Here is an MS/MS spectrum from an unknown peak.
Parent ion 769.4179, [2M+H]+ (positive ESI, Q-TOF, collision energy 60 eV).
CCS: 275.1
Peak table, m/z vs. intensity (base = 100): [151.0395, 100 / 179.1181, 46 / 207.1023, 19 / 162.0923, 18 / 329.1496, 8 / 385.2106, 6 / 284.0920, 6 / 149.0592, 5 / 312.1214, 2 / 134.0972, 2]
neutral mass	384.2049
precursor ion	C44H57N4O8+
formula	C22H28N2O4
smiles	COc1ccc(C(=O)NCc2ccc(C(=O)N(C)C)cc2)c(OCC(C)C)c1
